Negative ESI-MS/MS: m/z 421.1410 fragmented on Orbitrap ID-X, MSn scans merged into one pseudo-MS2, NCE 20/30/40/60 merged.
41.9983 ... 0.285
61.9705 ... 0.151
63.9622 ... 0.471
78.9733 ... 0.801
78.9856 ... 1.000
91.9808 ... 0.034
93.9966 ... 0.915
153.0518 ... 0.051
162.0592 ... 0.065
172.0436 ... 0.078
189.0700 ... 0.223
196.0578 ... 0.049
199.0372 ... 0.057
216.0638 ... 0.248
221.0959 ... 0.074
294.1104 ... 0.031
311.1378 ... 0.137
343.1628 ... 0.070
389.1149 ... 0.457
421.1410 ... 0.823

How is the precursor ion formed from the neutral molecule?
[M-H]-
Candidate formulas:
C16H28ClN4O5P (-0.7 ppm), C18H25F3N2O4S (-1.0 ppm), C19H29F2O4PS (-2.2 ppm), C14H28ClFN2O9 (+3.6 ppm); 101 CHNOPSFCl formulas within 5 ppm
Suggest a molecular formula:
C18H25F3N2O4S
Q: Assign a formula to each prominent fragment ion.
389.1149 C17H20F3N2O3S-, 93.9966 CH4NO2S-, 78.9856 CH3O2S-, 78.9733 HNO2S-, 63.9622 O2S-
Neutral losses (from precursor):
CH4O (methanol) to 389.1149
Report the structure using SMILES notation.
COC1(CNC(=O)CCc2ccc(C(F)(F)F)cc2)CCN(S(C)(=O)=O)CC1
